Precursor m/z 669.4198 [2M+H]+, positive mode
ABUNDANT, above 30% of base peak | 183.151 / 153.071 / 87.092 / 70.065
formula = C19H27FN2O2
diagnostic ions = 70.065 = pyrrolinium (proline/pyrrolidine immonium)
smiles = COc1cc(C(C)NC2CCN(C(=O)C3CCCC3)C2)ccc1F
name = 1-cyclopentanecarbonyl-N-[1-(4-fluoro-3-methoxyphenyl)ethyl]pyrrolidin-3-amine
instrument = Bruker timsTOF Pro 2
collision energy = 60 eV
ccs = 248.9
